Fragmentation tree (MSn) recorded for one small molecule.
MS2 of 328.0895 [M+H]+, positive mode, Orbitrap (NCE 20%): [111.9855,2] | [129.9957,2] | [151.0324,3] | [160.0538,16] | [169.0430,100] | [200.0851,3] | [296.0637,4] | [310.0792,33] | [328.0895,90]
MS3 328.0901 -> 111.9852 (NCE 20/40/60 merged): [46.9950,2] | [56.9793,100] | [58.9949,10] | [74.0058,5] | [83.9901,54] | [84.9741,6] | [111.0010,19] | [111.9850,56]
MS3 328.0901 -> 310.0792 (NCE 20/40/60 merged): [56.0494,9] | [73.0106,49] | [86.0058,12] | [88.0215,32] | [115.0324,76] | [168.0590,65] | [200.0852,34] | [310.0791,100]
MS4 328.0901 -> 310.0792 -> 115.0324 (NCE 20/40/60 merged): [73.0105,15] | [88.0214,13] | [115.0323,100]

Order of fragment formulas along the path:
C12H18N5O2S2+ -(C8H16N4OS)-> C4H2NOS+
C12H18N5O2S2+ -(H2O)-> C12H16N5OS2+ -(C8H9N3OS)-> C4H7N2S+
Formula	C12H17N5O2S2
Smiles	COCCc1nsc(NC(C)CNC(=O)c2ccsn2)n1
